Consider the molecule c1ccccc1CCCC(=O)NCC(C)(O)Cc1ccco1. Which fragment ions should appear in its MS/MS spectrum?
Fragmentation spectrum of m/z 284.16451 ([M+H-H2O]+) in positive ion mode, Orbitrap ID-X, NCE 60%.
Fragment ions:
strong (>30%): 93.06953 91.05386 81.03315
medium (5-30%): 147.08014 129.06952 121.06439 103.05394 95.04881 70.06482 55.01756 53.03826
